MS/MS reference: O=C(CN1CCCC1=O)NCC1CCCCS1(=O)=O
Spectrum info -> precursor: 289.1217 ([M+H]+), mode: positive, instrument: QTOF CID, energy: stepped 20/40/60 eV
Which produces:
70.067 58
98.061 999
126.056 638
289.123 146
Ion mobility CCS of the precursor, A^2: 162.1
